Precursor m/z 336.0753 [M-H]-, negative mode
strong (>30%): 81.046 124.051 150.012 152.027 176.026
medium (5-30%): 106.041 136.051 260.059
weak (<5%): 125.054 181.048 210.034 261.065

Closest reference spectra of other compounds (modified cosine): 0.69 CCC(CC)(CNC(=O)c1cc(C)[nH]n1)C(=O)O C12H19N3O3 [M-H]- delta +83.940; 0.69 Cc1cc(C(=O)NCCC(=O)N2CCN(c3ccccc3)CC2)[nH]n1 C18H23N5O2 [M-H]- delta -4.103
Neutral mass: 337.0829
From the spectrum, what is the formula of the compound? C15H16ClN3O4
Elemental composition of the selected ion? C15H15ClN3O4-
Main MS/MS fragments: 260.059 C13H11ClN3O-; 152.027 C8H7ClN-; 150.012 C8H5ClN-; 136.051 C6H6N3O-; 124.051 C5H6N3O-; 106.041 C5H4N3-; 81.046 C4H5N2-
Substructures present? carboxylic acid, amide, methoxy, benzene ring, pyrazole, aryl chloride
Any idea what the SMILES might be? c1ccc(Cl)cc1C(CNC(=O)c1n[nH]c(C)c1C(=O)O)OC
Putative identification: 3-{[2-(3-chlorophenyl)-2-methoxyethyl]carbamoyl}-5-methyl-1H-pyrazole-4-carboxylic acid
Instrument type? Bruker timsTOF Pro 2
Energy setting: 40 eV
CCS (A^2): 179.6
